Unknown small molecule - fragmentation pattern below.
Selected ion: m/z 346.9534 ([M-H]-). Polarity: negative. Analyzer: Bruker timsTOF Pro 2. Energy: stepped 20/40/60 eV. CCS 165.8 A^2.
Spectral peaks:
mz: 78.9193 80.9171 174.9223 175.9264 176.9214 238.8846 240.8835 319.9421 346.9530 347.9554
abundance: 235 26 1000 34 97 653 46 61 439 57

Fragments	238.8846 C5H4BrO2S2-, 174.9223 C5H4BrS-, 78.9193 Br-
Formula	C11H13BrN2O2S2
Groups	nitrile; sulfonamide; thiophene; aryl bromide
Smiles	Cc1cc(S(=O)(=O)NC2(C#N)CC2(C)C)sc1Br
